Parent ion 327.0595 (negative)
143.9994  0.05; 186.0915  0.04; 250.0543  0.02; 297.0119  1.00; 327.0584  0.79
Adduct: [M-H]-
Formula: C12H16N4O3S2
Smiles: Cc1ncc(S(=O)(=O)Nc2cccc(N=S(C)(C)=O)c2)[nH]1
Instrument: Bruker timsTOF Pro 2
Collision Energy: 20 eV
Ccs: 184.3
